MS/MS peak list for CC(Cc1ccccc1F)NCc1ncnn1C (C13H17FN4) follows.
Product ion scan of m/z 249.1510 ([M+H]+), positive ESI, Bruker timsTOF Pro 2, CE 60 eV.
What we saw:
83.030	18
84.056	15	C3H6N3+
89.039	2	C7H5+
109.045	100	C7H6F+
